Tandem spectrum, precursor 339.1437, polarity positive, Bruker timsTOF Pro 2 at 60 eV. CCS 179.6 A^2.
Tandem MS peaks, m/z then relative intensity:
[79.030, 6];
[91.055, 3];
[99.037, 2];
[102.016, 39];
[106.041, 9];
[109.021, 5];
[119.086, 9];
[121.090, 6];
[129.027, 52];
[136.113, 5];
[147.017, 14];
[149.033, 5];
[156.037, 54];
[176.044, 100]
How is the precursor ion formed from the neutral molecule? [M+H]+
Which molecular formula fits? C16H17F3N4O
What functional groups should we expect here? amide, benzene ring, pyrimidine, trifluoromethyl
Compound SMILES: Cc1cc(C)c(NC(=O)CNc2nccc(C(F)(F)F)n2)c(C)c1
Identity: 2-{[4-(trifluoromethyl)pyrimidin-2-yl]amino}-N-(2,4,6-trimethylphenyl)acetamide
